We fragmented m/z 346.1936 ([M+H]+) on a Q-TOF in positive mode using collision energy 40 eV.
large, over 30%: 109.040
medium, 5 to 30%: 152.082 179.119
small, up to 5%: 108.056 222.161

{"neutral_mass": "345.1853", "precursor_ion": "C19H25FN3O2+", "fragments": "109.040 C5H5N2O+, 108.056 C5H6N3+", "formula": "C19H24FN3O2", "rdbe": "9", "groups": "amide; benzene ring; pyrazole; aryl fluoride", "smiles": "CCC(CC)n1nc(C(=O)N2CCOc3ccc(F)cc3C2)cc1C"}
